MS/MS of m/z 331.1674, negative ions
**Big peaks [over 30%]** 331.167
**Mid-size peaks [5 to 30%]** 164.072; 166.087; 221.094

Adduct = [M-H]-
Formula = C18H24N2O4
Precursor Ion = C18H23N2O4-
Smiles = CCOC(=O)c1cccc(NC(=O)CNC(=O)C2CCCCC2)c1
Instrument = Orbitrap ID-X
Collision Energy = 20% (normalized)
